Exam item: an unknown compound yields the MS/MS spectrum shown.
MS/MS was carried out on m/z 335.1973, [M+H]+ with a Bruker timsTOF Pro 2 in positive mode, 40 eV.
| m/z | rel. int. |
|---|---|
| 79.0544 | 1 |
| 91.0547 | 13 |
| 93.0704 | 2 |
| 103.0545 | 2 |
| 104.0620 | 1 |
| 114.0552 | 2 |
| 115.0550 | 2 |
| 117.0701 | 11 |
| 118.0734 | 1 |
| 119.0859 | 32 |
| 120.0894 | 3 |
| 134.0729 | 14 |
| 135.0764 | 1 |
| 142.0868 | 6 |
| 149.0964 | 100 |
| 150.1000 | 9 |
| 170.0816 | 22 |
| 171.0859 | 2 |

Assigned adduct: [M+H]+. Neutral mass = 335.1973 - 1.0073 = 334.1900 Da.
How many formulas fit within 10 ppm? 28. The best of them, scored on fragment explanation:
C18H26N2O4 +2.3 ppm, 98%
C16H28F2N2OS +2.9 ppm, 84%
C12H27N6O3P +5.4 ppm, 93%
C11H23FN8O3 +6.9 ppm, 92%
C18H26N2O4 is favoured by the fragmentation data (+2.3 ppm; RDBE 7).
Fragment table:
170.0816 C8H12NO3+, loss of C10H15NO
149.0964 C10H13O+, loss of C8H14N2O3
142.0868 C7H12NO2+, loss of C11H15NO2
134.0729 C9H10O+, loss of C9H17N2O3
119.0859 C9H11+, loss of C9H16N2O4
117.0701 C9H9+, loss of C9H18N2O4
91.0547 C7H7+, loss of C11H20N2O4; benzyl/tropylium
Substructure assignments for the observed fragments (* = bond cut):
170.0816 *C(=O)CCC(=O)N1CCOCC1
149.0964 *C(C)c1cc(C)ccc1OC
142.0868 *CCC(=O)N1CCOCC1
119.0859 *c1ccc(C)cc1C(*)C
This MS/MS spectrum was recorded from COc1ccc(C)cc1C(C)NC(=O)CCC(=O)N1CCOCC1, which has the formula C18H26N2O4.
Chiral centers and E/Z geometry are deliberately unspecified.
